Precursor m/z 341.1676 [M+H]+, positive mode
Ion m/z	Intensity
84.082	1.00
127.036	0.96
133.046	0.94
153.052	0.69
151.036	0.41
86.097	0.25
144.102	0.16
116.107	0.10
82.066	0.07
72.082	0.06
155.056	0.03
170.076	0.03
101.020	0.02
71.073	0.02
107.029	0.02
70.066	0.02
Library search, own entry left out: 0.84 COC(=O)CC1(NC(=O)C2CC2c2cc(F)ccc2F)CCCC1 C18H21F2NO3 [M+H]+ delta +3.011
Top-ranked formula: C17H22F2N2O3
Which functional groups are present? amide; methoxy; benzene ring; aryl fluoride
Connectivity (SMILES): COCC(=O)NC(C(=O)NC1CC1c1ccc(F)cc1F)C(C)C
Which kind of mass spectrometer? Bruker timsTOF Pro 2
CE: 60 eV
Collision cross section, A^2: 183.0
